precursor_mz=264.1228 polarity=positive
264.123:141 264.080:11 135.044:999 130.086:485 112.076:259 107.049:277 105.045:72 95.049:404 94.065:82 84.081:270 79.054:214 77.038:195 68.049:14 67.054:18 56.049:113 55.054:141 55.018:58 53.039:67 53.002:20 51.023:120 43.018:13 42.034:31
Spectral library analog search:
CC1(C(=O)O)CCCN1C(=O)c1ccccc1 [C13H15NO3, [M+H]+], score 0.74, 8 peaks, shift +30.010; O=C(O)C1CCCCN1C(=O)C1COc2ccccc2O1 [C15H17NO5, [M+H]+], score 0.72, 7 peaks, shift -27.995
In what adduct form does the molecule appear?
[M+H]+
Formulas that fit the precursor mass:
C14H17NO4 (-0.9 ppm), C8H18N5O3P (+3.0 ppm), C7H14FN7O3 (+5.0 ppm); 8 CHNOPSFCl formulas within 5 ppm
Chemical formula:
C14H17NO4
Formula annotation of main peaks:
135.044 C8H7O2+, 130.086 C6H12NO2+, 107.049 C7H7O+, 95.049 C6H7O+, 84.081 C5H10N+
List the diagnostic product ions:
84.081 = tetrahydropyridinium (piperidine type); 77.038 = phenyl
What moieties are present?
carboxylic acid; amide; phenol; benzene ring; piperidine
Q: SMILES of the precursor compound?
Cc1ccc(O)c(C(=O)N2CCC(C(=O)O)CC2)c1
Instrument:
Orbitrap ID-X, MSn scans merged into one pseudo-MS2
CE:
NCE 20/30/40/60 merged
